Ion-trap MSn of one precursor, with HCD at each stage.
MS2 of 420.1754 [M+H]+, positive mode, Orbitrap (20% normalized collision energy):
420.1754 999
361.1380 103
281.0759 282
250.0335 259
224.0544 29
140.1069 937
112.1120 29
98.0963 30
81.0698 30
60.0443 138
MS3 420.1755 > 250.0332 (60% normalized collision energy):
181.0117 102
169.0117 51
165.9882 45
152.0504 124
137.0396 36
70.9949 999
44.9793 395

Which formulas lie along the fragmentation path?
C21H27FN3O3S+ -(C9H18N2O)-> C12H9FNO2S+
{"formula": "C21H26FN3O3S", "smiles": "COc1ccc(-c2nc(C)c(C(=O)N(C)C3CCC(NC(C)=O)CC3)s2)c(F)c1"}
